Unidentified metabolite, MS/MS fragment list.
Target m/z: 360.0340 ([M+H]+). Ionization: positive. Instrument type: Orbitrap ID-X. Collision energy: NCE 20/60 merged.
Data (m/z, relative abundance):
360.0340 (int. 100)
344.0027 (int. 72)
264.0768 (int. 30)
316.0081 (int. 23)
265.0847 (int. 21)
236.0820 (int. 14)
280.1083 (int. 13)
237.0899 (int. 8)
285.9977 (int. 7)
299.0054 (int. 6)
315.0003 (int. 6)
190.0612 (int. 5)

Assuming [M+H]+, what neutral mass results? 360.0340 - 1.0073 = 359.0267 Da.
Elemental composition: C16H14BrN3O2, -0.6 ppm, RDBE 11.
Annotated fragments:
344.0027 C15H11BrN3O2+, loss of CH4
316.0081 C14H11BrN3O+, loss of C2H4O
285.9977 C13H9BrN3+, loss of C3H6O2
280.1083 C16H14N3O2+, loss of hydrogen bromide (BrH)
265.0847 C15H11N3O2+, loss of CH4Br
264.0768 C15H10N3O2+, loss of CH5Br
236.0820 C14H10N3O+, loss of C2H5BrO
Everything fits COc1cc2c(Nc3cccc(Br)c3)ncnc2cc1OC, a C16H14BrN3O2 molecule.
What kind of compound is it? Benzodiazines
